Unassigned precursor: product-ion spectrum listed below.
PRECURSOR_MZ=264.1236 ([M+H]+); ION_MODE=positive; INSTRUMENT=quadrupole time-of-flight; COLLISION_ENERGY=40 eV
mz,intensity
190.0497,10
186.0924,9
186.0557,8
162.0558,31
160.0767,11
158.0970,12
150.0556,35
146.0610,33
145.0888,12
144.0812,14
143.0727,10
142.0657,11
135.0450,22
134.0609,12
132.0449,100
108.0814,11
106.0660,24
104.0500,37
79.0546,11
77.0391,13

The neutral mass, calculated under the [M+H]+ assumption, is 264.1236 - 1.0073 = 263.1163 Da.
Even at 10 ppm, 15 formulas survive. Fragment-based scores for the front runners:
C14H17NO4 +2.1 ppm, 98%
C8H18N5O3P +6.1 ppm, 51%
C12H14FN5O -7.3 ppm, 77%
C7H14FN7O3 +8.0 ppm, 91%
C14H18ClN3 -9.9 ppm, 75%
Final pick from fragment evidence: C14H17NO4, at +2.1 ppm, RDBE 7.
Product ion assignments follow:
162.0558 C9H8NO2+, loss of C5H10O2
150.0556 C8H8NO2+, loss of C6H10O2
146.0610 C9H8NO+, loss of C5H10O3
132.0449 C8H6NO+, loss of C6H12O3
104.0500 C7H6N+, loss of C7H12O4
Fragment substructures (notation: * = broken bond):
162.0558 *C(=O)Nc1ccc(C)c(C(*)=O)c1
150.0556 *Nc1ccc(C)c(C(=O)O)c1
104.0500 *Nc1ccc(C)c(*)c1
The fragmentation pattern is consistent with COC1CC(C(=O)Nc2ccc(C)c(C(=O)O)c2)C1, formula C14H17NO4.
